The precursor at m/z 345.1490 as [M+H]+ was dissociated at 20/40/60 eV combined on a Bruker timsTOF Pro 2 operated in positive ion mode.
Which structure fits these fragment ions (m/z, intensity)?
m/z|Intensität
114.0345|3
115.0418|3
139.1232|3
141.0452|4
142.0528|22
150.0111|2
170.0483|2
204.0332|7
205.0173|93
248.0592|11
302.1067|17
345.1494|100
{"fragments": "302.1067 C16H17ClN3O+; 205.0173 C10H6ClN2O+; 142.0528 C9H6N2+", "formula": "C18H21ClN4O", "rdbe": "10", "smiles": "O=C(c1ccn(-c2cccc(Cl)c2)n1)N1CCN2CCCCC2C1"}
